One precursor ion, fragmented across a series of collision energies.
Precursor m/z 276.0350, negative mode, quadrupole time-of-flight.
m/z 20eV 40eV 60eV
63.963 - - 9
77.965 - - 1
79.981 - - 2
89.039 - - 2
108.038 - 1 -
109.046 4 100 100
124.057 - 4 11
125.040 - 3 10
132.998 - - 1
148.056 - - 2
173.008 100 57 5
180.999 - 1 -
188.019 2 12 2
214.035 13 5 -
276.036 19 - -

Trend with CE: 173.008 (C7H6FO2S-) dominant early, 109.046 (C7H6F-) dominant late.
ADDUCT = [M-H]-
FORMULA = C10H12FNO5S
SMILES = Cc1cc(S(=O)(=O)NC(CO)C(=O)O)ccc1F
